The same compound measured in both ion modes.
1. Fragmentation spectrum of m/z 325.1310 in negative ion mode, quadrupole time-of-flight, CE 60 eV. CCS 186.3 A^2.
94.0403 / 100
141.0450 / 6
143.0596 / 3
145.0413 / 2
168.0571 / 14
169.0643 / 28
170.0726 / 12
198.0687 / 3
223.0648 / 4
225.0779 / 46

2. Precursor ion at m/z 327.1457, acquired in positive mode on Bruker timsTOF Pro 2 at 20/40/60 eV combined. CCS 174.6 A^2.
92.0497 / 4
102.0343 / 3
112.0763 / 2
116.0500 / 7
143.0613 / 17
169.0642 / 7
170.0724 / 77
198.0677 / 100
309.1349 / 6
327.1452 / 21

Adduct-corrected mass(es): 326.1383 from 325.1310 as [M-H]-; 326.1384 from 327.1457 as [M+H]+.
- Which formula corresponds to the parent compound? C17H18N4O3
- Fragmentation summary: from the [M-H]- precursor, 225.0779 C12H9N4O-, 170.0726 C10H8N3-, 169.0643 C12H9O-, 168.0571 C10H6N3-, 94.0403 C4H4N3-
- Structure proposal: O=C(O)C1CCCN(C(=O)c2cccc(Nc3cnccn3)c2)C1
